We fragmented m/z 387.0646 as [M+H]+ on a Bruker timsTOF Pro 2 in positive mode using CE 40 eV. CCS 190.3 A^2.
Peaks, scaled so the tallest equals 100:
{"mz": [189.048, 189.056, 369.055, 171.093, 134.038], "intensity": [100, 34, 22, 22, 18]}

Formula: C18H12ClFN4O3
Smiles: c1cn(-c2ccccc2F)nc1C(=O)Nc1cc2c(cc1Cl)NC(=O)CO2
